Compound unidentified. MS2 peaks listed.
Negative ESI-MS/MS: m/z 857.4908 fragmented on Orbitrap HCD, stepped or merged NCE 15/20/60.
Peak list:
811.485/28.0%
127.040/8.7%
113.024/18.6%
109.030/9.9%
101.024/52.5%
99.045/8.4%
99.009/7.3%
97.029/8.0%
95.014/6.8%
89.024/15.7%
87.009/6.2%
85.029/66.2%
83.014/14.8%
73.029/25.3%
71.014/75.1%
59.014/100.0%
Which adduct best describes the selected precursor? [M+HCOO]-. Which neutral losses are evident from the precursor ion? CH2O2 (formic acid from the adduct) to 811.485. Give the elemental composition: C43H72O14. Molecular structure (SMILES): COC1C=C2C3CC(C)(C)CCC3(CO)C(O)CC2(C)C2(C)CCC3C(C)(CO)C(OC4OC(C)C(O)C(OC5OC(CO)C(O)C(O)C5O)C4O)CCC3(C)C12. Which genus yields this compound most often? Bupleurum.
